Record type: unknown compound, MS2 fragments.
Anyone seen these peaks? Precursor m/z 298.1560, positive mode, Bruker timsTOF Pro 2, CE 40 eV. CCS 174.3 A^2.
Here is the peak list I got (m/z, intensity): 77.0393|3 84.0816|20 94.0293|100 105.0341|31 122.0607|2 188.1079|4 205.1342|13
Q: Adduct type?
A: [M+H]+
Q: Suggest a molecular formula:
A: C17H19N3O2
Q: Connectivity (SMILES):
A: O=C(NC1CCN(C(=O)c2cc[nH]c2)CC1)c1ccccc1
